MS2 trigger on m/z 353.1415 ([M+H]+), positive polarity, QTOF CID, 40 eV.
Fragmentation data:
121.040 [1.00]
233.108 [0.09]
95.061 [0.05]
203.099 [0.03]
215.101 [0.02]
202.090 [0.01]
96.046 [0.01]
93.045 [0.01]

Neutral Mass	352.1336
Precursor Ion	C19H18FN4O2+
Formula	C19H17FN4O2
Smiles	O=C(Nc1ccncc1)C1CCOC1c1ccnn1-c1ccc(F)cc1
